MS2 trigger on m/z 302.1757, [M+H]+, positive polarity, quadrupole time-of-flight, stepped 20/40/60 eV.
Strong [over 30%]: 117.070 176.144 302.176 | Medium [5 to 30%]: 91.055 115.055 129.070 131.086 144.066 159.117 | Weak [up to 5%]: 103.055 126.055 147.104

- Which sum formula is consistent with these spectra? C18H23NO3
- Assigned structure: CC(C)(c1ccccc1)C1(NC(=O)CC2COC(=O)C2)CC1
